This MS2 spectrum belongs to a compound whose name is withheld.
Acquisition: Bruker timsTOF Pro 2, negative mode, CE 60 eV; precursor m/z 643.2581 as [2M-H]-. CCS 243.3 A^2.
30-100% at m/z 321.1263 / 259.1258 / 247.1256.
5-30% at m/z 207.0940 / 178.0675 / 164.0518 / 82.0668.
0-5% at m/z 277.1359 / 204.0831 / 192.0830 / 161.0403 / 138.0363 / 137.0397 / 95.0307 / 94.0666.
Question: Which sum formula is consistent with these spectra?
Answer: C16H19FN2O4
Question: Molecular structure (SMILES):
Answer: O=C(c1ccc(F)cc1)N1CCN(C2(C(=O)O)CCOC2)CC1
